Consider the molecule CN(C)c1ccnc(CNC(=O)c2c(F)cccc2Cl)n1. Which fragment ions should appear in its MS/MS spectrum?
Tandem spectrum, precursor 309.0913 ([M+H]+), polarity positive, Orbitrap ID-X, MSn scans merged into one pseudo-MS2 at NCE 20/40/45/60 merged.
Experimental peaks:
>30% at m/z 136.087 [C7H10N3+] 156.985 [C7H3ClFO+] 309.091 [C14H15ClFN4O+].
5-30% at m/z 70.065 74.015 108.984 [C6H2Cl+] 156.996 291.081 [C14H13ClFN4+].
